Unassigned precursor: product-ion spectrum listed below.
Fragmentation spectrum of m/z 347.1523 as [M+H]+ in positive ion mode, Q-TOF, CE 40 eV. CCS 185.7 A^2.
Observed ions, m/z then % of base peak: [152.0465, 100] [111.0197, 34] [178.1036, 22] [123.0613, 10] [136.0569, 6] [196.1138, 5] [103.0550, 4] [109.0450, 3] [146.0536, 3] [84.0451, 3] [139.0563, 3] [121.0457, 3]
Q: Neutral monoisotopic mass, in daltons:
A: 346.1441
Q: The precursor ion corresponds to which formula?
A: C17H20FN4O3+
Q: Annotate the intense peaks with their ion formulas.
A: 196.1138 C11H15FNO+, 178.1036 C11H13FN+, 139.0563 C8H8FO+, 136.0569 C8H7FN+, 123.0613 C8H8F+, 109.0450 C7H6F+, 84.0451 C4H6NO+
Q: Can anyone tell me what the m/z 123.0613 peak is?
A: C8H8F+
Q: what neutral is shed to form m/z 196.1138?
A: C6H5N3O2
Q: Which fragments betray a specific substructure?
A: 109.0450 = fluorobenzyl
Q: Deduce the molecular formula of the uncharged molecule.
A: C17H19FN4O3
Q: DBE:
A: 10
Q: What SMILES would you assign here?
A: COc1cc(NC(=O)N2CC(C)OC(c3ccc(F)cc3)C2)ncn1
